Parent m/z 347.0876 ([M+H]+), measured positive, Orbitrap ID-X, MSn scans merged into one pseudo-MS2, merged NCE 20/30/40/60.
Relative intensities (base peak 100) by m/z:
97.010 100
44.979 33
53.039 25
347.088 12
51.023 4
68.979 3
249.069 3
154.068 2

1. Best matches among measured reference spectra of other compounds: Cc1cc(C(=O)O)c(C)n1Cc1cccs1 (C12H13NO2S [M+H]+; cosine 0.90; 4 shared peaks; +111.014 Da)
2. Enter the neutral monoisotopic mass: 346.0810
3. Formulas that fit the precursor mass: C17H18N2O2S2 (-1.9 ppm), C13H15FN2O8 (-2.7 ppm), C11H15ClN6O5 (+3.1 ppm); 56 CHNOPSFCl formulas within 5 ppm
4. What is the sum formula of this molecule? C17H18N2O2S2
5. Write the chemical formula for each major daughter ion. 249.069 C12H13N2O2S+, 97.010 C5H5S+, 53.039 C4H5+, 51.023 C4H3+
6. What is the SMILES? CCCN(Cc1ccsc1)S(=O)(=O)c1cccc2cccnc12
